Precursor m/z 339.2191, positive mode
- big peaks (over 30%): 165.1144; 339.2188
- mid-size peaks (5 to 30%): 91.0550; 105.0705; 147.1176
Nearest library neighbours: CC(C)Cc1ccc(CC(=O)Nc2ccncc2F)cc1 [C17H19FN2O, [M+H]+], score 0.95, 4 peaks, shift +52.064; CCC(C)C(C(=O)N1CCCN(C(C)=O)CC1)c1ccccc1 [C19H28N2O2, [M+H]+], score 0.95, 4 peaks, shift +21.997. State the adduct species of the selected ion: [M+H]+. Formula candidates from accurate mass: C20H26N4O (+3.4 ppm), C16H32ClFN2O2 (-5.4 ppm), C12H30N6O3S (+5.4 ppm); 24 CHNOPSFCl formulas within 10 ppm. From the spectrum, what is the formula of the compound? C20H26N4O. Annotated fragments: 165.1144 C8H13N4+, 105.0705 C8H9+, 91.0550 C7H7+. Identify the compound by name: 2-benzyl-3-methyl-1-[4-(pyridazin-3-yl)piperazin-1-yl]butan-1-one. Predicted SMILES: CC(C)C(Cc1ccccc1)C(=O)N1CCN(c2cccnn2)CC1. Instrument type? Bruker timsTOF Pro 2. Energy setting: 20 eV. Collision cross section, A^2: 178.4.
